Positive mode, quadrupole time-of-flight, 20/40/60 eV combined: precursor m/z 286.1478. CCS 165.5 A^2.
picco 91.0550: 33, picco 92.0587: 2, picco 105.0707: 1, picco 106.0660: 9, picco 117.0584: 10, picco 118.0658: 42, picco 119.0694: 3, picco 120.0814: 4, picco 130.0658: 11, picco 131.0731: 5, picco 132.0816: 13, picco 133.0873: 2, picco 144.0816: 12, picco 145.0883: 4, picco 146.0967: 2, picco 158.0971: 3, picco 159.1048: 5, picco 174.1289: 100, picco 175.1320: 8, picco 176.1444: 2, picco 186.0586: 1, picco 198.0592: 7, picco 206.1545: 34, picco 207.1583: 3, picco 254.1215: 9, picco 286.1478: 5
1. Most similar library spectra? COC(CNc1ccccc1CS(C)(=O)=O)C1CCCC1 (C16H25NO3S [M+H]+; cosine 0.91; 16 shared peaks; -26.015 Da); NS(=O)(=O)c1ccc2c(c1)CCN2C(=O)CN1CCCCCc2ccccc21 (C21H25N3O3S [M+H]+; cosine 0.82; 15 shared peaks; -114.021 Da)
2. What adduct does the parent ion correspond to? [M+H]+
3. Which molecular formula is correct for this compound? C14H23NO3S
4. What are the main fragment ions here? 206.1545 C13H20NO+; 174.1289 C12H16N+; 132.0816 C9H10N+; 118.0658 C8H8N+; 91.0550 C7H7+
5. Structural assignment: CCCC(CNc1ccccc1CS(C)(=O)=O)OC
